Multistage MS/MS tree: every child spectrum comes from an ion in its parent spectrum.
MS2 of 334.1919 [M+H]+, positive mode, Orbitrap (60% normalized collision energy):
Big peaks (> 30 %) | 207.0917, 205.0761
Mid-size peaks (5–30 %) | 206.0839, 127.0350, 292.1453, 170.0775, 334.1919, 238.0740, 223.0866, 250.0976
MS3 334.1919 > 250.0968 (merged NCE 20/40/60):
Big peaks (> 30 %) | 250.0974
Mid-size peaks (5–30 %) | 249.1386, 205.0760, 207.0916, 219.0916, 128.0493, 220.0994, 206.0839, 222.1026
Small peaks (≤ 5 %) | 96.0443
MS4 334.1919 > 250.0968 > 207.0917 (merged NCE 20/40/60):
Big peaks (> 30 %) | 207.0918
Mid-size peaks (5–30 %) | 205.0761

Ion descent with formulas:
C21H24N3O+ -(C6H12)-> C15H12N3O+ -(CHNO)-> C14H11N2+
Question: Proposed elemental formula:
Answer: C21H23N3O
Question: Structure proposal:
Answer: CCCN(CCC)C(=O)c1cc(-c2ccccn2)nc2ccccc12
Question: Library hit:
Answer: N,N-dipropyl-2-pyridin-2-ylquinoline-4-carboxamide
